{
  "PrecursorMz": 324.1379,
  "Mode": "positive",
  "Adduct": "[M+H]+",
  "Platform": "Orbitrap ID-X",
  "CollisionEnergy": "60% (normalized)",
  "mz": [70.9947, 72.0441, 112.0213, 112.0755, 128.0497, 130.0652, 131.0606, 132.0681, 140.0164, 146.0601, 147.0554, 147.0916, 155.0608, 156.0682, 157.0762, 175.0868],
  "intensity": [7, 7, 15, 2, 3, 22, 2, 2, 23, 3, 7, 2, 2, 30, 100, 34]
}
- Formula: C15H21N3O3S
- Proposed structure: CS(=O)(=O)C1CCN(C(=O)c2cccnc2N2CCCC2)C1
